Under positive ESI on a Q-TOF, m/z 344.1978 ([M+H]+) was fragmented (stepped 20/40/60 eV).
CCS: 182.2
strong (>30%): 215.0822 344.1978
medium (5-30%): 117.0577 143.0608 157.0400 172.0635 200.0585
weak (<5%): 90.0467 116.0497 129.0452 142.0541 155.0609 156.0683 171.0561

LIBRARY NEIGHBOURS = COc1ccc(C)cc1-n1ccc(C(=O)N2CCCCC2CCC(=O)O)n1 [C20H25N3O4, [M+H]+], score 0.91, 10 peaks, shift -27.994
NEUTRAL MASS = 343.1896
CANDIDATE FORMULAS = C9H26FN9O2S (-2.6 ppm), C19H25N3O3 (+2.7 ppm), C9H23F2N9O3 (+3.9 ppm), C11H30ClN7OS (-4.6 ppm), C15H31ClFNO4 (-5.9 ppm); 40 CHNOPSFCl formulas within 10 ppm
FORMULA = C19H25N3O3
FRAGMENTS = 215.0822 C12H11N2O2+; 200.0585 C11H8N2O2+; 172.0635 C10H8N2O+; 155.0609 C10H7N2+; 143.0608 C9H7N2+
GROUPS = amide; methoxy; benzene ring; pyrazole
SMILES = CCN(CC1CCOC1)C(=O)c1ccn(-c2cc(C)ccc2OC)n1
NAME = N-ethyl-1-(2-methoxy-5-methylphenyl)-N-[(oxolan-3-yl)methyl]-1H-pyrazole-3-carboxamide
